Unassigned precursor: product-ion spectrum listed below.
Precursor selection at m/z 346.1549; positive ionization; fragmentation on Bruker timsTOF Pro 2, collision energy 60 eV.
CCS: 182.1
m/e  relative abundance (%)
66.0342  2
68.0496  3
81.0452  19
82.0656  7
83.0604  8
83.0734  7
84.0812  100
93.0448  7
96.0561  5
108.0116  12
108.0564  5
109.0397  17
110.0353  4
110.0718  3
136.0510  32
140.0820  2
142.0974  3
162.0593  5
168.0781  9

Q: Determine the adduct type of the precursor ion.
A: [M+H]+
Q: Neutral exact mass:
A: 345.1471
Q: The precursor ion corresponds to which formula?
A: C13H24N5O4S+
Q: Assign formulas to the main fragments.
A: 168.0781 C7H10N3O2+; 136.0510 C6H6N3O+; 109.0397 C5H5N2O+; 108.0116 C2H6NO2S+; 84.0812 C5H10N+; 83.0734 C5H9N+; 83.0604 C4H7N2+; 81.0452 C4H5N2+
Q: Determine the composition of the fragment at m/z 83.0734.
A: C5H9N+
Q: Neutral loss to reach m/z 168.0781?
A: C6H14N2O2S
Q: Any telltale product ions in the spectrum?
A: 84.0812 = tetrahydropyridinium (piperidine type)
Q: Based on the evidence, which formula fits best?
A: C13H23N5O4S
Q: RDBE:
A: 5
Q: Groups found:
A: methoxy, sulfonamide, urea, piperidine, pyrazole
Q: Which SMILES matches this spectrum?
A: COCCn1cc(NC(=O)NC2CCN(S(C)(=O)=O)CC2)cn1
